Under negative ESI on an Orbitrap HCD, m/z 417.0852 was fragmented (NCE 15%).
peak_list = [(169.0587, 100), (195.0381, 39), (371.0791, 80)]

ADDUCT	[M+HCOO]-
CANDIDATE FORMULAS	C9H14F6N4O5 (+0.4 ppm), C15H15F3N4O2S (+0.6 ppm), C10H13FN10O3S (-1.8 ppm), C13H26ClN2O2PS2 (+2.2 ppm); 75 CHNOPSFCl formulas within 5 ppm
FORMULA	C15H15F3N4O2S
FRAGMENTS	371.0791 C15H14F3N4O2S-
NEUTRAL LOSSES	CH2O2 (formic acid from the adduct) to 371.0791
GROUPS	amide, urea, benzene ring, trifluoromethyl
SMILES	FC(F)(F)CNC(=O)C(C)NC(=O)Nc1csnc1-c1ccccc1
